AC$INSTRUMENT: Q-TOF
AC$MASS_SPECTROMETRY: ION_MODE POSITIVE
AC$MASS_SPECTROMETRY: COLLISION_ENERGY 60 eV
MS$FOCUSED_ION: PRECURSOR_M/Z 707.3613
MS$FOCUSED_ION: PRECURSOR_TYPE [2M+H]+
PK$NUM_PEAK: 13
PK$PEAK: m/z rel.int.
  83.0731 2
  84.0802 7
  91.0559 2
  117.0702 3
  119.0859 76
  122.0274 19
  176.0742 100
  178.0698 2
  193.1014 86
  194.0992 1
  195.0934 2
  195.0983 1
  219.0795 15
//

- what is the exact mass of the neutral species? 353.1773
- what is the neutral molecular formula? C17H27N3O3S
- Formula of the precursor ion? C34H55N6O6S2+
- Assign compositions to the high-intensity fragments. 219.0795 C8H15N2O3S+; 176.0742 C7H14NO2S+; 122.0274 C3H8NO2S+; 119.0859 C9H11+; 84.0802 C5H10N+
- Annotated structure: CCS(=O)(=O)N1CCC(NC(=O)NC(C)c2ccccc2C)CC1
